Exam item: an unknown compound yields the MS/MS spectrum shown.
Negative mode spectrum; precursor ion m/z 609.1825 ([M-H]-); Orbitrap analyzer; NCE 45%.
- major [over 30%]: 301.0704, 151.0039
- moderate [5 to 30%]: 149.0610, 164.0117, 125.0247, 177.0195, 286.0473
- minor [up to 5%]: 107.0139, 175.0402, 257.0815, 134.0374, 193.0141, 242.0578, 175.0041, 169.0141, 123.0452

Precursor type [M-H]-; M(neutral) = 609.1825 + 1.0073 = 610.1898 Da.
Note: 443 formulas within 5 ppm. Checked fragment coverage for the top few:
C28H34O15 0.0 ppm, 100%
C22H27FN10O10 +0.3 ppm, 100%
C26H36F2O12S +0.4 ppm, 100%
C28H25F3N8O5 -0.4 ppm, 100%
Fragment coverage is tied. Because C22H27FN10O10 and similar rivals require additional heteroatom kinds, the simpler C28H34O15 is chosen (0.0 ppm; RDBE 12).
Main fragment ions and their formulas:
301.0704 C16H13O6-, loss of C12H20O9
286.0473 C15H10O6-, loss of C13H23O9
177.0195 C9H5O4-, loss of C19H28O11
164.0117 C8H4O4-, loss of C20H29O11
151.0039 C7H3O4-, loss of C21H30O11
149.0610 C9H9O2-, loss of C19H24O13
125.0247 C6H5O3-, loss of C22H28O12
Cleavage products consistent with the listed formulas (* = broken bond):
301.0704 *Oc1cc(O)c2c(c1)OC(c1ccc(O)c(OC)c1)CC2=O
286.0473 *Oc1cc(O)c2c(c1)OC(c1ccc(O)c(O*)c1)CC2=O
177.0195 *Oc1cc(O)c2c(c1)OC(*)CC2=O
149.0610 *CC(*)c1ccc(O)c(OC)c1
The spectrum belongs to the C28H34O15 compound COc1cc(C2CC(=O)c3c(O)cc(OC4OC(CO)C(O)C(O)C4OC4OC(C)C(O)C(O)C4O)cc3O2)ccc1O.
What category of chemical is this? Flavonoid glycosides
